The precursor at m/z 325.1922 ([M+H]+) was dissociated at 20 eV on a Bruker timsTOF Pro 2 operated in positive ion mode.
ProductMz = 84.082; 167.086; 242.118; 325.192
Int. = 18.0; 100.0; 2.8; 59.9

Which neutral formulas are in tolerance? C15H27F3N2S (+0.7 ppm), C20H24N2O2 (+3.5 ppm), C17H28ClF3 (+5.4 ppm), C13H21FN8O (+8.3 ppm); 26 CHNOPSFCl formulas within 10 ppm
Which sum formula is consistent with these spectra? C20H24N2O2
Calculated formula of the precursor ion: C20H25N2O2+
Key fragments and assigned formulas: 167.086 C13H11+; 84.082 C5H10N+
What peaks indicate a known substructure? 84.082 = tetrahydropyridinium (piperidine type)
Structure, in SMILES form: O=C(COC1CCNCC1)NC(c1ccccc1)c1ccccc1
